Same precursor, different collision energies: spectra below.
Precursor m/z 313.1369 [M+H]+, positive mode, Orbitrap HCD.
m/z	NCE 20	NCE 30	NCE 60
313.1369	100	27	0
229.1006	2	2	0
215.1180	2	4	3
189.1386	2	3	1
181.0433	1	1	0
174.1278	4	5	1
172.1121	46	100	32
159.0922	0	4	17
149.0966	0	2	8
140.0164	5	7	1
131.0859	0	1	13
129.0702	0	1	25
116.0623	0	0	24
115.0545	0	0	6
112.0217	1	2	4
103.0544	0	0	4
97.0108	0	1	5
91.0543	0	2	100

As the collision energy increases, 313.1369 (C18H21N2OS+) gives way to 91.0543 (C7H7+) as the dominant ion.
- What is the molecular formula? C18H20N2OS
- Suggested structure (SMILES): CC(=NNC(=O)Cc1cccs1)c1ccc2c(c1)CCCC2
